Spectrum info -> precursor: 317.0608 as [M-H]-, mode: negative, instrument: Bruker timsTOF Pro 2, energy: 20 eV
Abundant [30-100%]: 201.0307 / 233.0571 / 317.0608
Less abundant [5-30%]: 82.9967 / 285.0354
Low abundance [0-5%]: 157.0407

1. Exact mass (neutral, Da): 318.0674
2. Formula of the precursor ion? C15H13N2O4S-
3. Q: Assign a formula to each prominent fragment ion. 285.0354 C14H9N2O3S-, 233.0571 C11H9N2O4-, 201.0307 C10H5N2O3-, 157.0407 C9H5N2O-, 82.9967 C4H3S-
4. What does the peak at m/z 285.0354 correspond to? C14H9N2O3S-
5. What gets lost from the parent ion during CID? CH4O (methanol) to 285.0354
6. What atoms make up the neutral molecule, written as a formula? C15H14N2O4S
7. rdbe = 10
8. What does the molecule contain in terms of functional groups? ester; amide; methoxy; benzene ring; thiophene
9. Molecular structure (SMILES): COC(=O)CNC(=O)c1cccc(NC(=O)c2cccs2)c1
